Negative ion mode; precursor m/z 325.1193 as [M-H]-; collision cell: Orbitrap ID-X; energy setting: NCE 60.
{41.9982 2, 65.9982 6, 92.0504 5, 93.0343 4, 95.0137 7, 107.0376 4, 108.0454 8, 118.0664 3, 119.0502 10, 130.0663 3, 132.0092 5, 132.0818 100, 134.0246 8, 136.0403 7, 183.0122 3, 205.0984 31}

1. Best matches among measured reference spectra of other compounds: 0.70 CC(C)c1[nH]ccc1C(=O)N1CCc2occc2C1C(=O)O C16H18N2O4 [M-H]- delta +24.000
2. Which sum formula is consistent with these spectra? C18H18N2O4
3. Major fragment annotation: 205.0984 C11H13N2O2-, 134.0246 C7H4NO2-, 132.0818 C9H10N-, 119.0502 C8H7O-, 108.0454 C6H6NO-
4. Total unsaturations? 11
5. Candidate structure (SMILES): c12ccc(NC(=O)N3CCOC(c4ccccc4)C3)cc1OCO2
